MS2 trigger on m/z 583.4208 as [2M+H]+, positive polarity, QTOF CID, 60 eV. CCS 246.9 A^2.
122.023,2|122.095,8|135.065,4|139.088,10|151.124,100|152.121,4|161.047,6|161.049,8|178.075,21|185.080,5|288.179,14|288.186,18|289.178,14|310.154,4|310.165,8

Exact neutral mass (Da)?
291.2059
From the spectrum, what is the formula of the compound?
C15H25N5O
Detected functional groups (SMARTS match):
pyrazole
In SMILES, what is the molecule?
CCc1nn(C)c(CC)c1CNc1nnc(C(C)(C)C)o1
